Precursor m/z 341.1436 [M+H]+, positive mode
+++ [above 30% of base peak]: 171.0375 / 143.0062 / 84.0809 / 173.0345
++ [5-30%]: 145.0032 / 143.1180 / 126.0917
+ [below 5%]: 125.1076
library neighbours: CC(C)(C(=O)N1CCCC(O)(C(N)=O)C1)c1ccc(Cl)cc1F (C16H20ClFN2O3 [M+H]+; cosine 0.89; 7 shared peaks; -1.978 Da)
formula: C17H22ClFN2O2
diagnostic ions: 84.0809 = tetrahydropyridinium (piperidine type)
smiles: C1CC(NC(C)=O)CN(C(=O)C(C)(C)c2ccc(Cl)cc2F)C1
instrument: Bruker timsTOF Pro 2
collision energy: 40 eV
ccs: 174.1
